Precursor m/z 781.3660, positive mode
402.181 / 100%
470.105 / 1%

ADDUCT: [2M+Na]+
FORMULA: C22H25N3O3
INSTRUMENT: Bruker timsTOF Pro 2
COLLISION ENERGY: 60 eV
CCS: 270.9
